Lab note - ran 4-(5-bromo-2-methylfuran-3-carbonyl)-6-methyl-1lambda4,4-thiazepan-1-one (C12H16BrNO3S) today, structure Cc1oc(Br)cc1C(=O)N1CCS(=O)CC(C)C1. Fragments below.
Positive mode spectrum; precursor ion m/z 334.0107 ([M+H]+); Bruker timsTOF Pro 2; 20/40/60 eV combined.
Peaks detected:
strong	186.9394 [C6H4BrO2+]
medium	116.9342 [C3H2Br+], 130.0688 [C6H12NS+], 316.0004 [C12H15BrNO2S+], 334.0103 [C12H17BrNO3S+]
weak	158.9449 [C5H4BrO+], 258.0121 [C10H13BrNO2+]
CCS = 162.1
